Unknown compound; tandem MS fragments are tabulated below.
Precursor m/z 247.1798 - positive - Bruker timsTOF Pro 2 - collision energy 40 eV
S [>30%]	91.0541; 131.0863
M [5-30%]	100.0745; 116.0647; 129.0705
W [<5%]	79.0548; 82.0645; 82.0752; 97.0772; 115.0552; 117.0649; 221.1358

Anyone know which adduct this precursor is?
[M+H]+
What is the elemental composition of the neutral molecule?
C15H22N2O
Structural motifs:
amide; secondary amine; benzene ring
Name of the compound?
2,2-dimethyl-3-[(6-methyl-2,3-dihydro-1H-inden-1-yl)amino]propanamide
Write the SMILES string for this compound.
Cc1ccc2c(c1)C(NCC(C)(C)C(N)=O)CC2
